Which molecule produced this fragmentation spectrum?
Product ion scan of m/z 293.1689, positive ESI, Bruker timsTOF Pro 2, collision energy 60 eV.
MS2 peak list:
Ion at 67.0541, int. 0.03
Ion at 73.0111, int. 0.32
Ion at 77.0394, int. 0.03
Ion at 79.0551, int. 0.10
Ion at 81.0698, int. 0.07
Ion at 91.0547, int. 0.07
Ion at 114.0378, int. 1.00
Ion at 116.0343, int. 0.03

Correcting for [M+H]+, the parent compound comes out at 293.1689 - 1.0073 = 292.1616 Da.
Elemental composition C16H24N2OS (+2.4 ppm, RDBE 6), picked from 19 formulas within 10 ppm.
Which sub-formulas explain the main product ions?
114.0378 C5H8NS+, loss of C11H17NO
91.0547 C7H7+, loss of C9H18N2OS
81.0698 C6H9+, loss of C10H16N2OS
79.0551 C6H7+, loss of C10H18N2OS
77.0394 C6H5+, loss of C10H20N2OS
67.0541 C5H7+, loss of C11H18N2OS
Answer: C16H24N2OS, Cc1nc(C)c(C(C)NC2C3CCOC3C23CCC3)s1
